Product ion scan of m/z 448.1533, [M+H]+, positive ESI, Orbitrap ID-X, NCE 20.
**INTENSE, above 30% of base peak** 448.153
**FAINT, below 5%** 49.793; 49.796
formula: C24H22ClN5O2
